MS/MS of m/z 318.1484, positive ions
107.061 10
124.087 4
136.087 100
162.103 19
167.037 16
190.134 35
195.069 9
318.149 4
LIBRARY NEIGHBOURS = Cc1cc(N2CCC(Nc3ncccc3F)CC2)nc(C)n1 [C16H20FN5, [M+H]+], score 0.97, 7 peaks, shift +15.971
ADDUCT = [M+H]+
FORMULA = C16H20ClN5
SMILES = Cc1cc(N2CCC(Nc3ncccc3Cl)CC2)nc(C)n1
INSTRUMENT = Bruker timsTOF Pro 2
COLLISION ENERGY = 40 eV
CCS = 182.7
